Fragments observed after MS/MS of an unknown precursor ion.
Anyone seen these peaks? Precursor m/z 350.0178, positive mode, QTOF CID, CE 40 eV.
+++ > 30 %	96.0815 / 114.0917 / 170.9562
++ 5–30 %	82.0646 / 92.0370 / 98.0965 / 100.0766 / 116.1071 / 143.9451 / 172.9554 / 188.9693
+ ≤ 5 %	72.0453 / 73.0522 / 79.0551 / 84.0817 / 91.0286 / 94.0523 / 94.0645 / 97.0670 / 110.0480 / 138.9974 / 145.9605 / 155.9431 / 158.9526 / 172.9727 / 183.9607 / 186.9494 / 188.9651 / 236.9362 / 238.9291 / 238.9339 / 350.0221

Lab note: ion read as [M+H]+, so M = 350.0178 - 1.0073 = 349.0105 Da.
Elemental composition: C11H16BrN3O3S, +2.7 ppm, RDBE 5.
Here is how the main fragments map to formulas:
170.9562 C5H4BrN2+, loss of C6H13NO3S
116.1071 C6H14NO+, loss of C5H3BrN2O2S
114.0917 C6H12NO+, loss of C5H5BrN2O2S
98.0965 C6H12N+, loss of C5H5BrN2O3S
96.0815 C6H10N+, loss of C5H7BrN2O3S
Matched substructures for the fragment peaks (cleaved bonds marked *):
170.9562 *c1cc(Br)cnc1N
116.1071 *N1CC(C)C(CO)C1
114.0917 *N1CC(C)C(CO)C1
98.0965 *CC1CN(*)CC1C
What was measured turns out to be CC1CN(S(=O)(=O)c2cc(Br)cnc2N)CC1CO, i.e. C11H16BrN3O3S.
